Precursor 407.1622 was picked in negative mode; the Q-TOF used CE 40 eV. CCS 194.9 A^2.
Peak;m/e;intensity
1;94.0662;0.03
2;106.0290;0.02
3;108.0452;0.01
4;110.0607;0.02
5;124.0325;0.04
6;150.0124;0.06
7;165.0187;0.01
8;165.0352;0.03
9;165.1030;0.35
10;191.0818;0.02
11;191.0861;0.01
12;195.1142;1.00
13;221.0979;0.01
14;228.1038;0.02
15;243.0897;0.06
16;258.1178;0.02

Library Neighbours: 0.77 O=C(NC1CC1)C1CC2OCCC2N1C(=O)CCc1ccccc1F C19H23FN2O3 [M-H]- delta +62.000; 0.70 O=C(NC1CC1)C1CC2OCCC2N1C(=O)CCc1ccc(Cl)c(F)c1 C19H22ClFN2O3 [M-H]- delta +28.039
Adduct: [M+HCOO]-
Neutral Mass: 362.1642
Formula: C19H23FN2O4
Precursor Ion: C20H24FN2O6-
Smiles: COc1ccc(CC(=O)N2C(C(=O)NC3CC3)CC3OCCC32)c(F)c1
